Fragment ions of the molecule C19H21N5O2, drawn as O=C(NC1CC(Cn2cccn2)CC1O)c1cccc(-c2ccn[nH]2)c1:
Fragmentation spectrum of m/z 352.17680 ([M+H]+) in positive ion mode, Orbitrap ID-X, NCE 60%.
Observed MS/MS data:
BEGIN PEAKS
69.04440 | 52 C3H5N2+
77.03831 | 3 C6H5+
79.05391 | 60 C6H7+
95.04886 | 8 C6H7O+
116.04923 | 11 C8H6N+
134.05983 | 11 C8H8NO+
142.05241 | 2 C9H6N2+
143.06022 | 100 C9H7N2+
145.07587 | 9 C9H9N2+
171.05530 | 53 C10H7N2O+
END PEAKS
